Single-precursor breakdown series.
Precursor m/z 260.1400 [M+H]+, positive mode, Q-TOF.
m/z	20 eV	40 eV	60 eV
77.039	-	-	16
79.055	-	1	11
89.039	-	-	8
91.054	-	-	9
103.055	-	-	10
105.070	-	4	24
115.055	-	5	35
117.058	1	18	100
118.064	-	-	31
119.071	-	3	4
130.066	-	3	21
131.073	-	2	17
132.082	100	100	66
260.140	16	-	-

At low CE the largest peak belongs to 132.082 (C9H10N+); by high CE, 117.058 (C8H7N+) is largest.
Determine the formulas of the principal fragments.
132.082 C9H10N+; 131.073 C9H9N+; 130.066 C9H8N+; 117.058 C8H7N+; 115.055 C9H7+; 105.070 C8H9+; 79.055 C6H7+; 77.039 C6H5+
Empirical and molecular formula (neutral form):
C14H17N3O2
Q: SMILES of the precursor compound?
O=C1CN(C(=O)CN2CCc3ccccc32)CCN1
